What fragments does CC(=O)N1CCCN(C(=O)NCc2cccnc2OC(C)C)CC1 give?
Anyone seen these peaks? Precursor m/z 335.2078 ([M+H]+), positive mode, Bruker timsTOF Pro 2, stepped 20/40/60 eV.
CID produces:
80.0490|0.18 C5H6N+
100.0757|0.25 C5H10NO+
101.1073|0.17 C5H13N2+
108.0445|1.00 C6H6NO+
127.0867|0.15 C6H11N2O+
143.1182|0.89 C7H15N2O+
151.0505|0.16 C7H7N2O2+
293.1610|0.49 C14H21N4O3+
Ion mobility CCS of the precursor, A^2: 171.3
